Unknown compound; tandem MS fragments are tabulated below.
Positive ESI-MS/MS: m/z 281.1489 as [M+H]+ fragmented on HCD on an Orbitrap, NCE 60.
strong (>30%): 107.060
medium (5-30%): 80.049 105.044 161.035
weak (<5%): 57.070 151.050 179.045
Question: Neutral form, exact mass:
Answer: 280.1423
Question: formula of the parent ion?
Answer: C14H21N2O4+
Question: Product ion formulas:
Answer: 161.035 C8H5N2O2+; 107.060 C6H7N2+; 105.044 C6H5N2+; 80.049 C5H6N+
Question: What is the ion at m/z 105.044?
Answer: C6H5N2+
Question: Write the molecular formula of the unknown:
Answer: C14H20N2O4
Question: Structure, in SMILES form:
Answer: CCOC(=O)C(NC(=O)OC(C)(C)C)c1ccncc1
